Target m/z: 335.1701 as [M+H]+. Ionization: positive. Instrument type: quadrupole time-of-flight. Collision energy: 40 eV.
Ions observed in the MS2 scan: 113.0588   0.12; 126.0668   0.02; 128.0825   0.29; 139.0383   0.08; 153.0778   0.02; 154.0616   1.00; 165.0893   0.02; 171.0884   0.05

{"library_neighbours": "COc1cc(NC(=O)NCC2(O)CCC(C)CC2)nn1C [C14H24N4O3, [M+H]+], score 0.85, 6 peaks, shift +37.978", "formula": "C14H21F3N4O2", "smiles": "COc1cc(NC(=O)NC2CCCCC2CC(F)(F)F)nn1C"}
